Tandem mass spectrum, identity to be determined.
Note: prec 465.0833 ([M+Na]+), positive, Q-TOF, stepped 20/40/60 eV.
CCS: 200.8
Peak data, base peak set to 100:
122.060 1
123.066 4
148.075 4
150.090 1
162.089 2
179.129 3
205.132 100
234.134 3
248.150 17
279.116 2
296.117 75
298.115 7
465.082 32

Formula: C19H27BrN2O3S
Name: N-[(1-{2-[(4-bromophenyl)methanesulfinyl]acetyl}piperidin-3-yl)methyl]-2-methylpropanamide
Smiles: CC(C)C(=O)NCC1CCCN(C(=O)CS(=O)Cc2ccc(Br)cc2)C1
